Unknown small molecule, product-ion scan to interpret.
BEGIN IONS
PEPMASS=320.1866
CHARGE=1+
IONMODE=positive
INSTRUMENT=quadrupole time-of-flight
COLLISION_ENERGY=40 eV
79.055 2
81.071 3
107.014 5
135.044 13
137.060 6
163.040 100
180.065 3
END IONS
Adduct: [M+H]+
Precursor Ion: C18H26NO4+
Formula: C18H25NO4
Smiles: O=C(NC(CCO)C1CCCCC1)c1ccc2c(c1)OCCO2
